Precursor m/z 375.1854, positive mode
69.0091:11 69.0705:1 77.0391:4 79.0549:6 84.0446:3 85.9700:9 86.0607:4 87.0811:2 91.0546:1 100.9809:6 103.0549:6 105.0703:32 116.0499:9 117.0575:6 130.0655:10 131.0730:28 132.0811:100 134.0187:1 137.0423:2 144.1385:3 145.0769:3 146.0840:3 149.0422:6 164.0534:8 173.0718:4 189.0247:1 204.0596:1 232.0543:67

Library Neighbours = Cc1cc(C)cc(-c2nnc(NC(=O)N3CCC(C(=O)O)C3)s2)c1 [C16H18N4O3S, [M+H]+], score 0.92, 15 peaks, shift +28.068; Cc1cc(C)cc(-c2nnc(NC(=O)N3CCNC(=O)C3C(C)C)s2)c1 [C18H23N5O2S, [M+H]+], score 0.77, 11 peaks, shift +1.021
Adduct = [M+H]+
Neutral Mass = 374.1776
Candidate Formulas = C19H26N4O2S (+1.3 ppm), C16H33ClFO4P (-2.1 ppm), C12H23FN10OS (+5.4 ppm), C16H32F2O3S2 (+5.4 ppm), C16H30N4O2S2 (-7.7 ppm); 79 CHNOPSFCl formulas within 10 ppm
Formula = C19H26N4O2S
Fragments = 232.0543 C11H10N3OS+, 105.0703 C8H9+, 69.0091 C2HN2O+
Smiles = Cc1cc(C)cc(-c2nnc(NC(=O)N3CCCOC(C(C)C)C3)s2)c1
Instrument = Bruker timsTOF Pro 2
Collision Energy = 60 eV
Ccs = 200.0
